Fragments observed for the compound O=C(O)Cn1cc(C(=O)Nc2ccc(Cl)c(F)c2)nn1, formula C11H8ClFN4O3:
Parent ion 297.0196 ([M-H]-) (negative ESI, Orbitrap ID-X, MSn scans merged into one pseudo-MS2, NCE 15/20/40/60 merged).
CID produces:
168.002(100), 225.023(70), 195.997(55), 144.002(50) C6H4ClFN-, 198.013(39), 41.998(15) CNO-, 162.036(15), 142.030(14), 182.018(9), 208.992(9), 146.041(8), 41.003(8) C2HO-, 132.026(7), 160.020(7), 136.057(5), 54.035(4)
